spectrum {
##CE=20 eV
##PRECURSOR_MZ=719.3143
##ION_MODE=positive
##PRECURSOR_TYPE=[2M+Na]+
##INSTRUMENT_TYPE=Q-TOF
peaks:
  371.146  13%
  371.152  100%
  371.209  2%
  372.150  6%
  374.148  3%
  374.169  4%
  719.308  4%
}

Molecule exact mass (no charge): 348.1620. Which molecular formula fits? C17H24N4O2S. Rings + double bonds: 8.
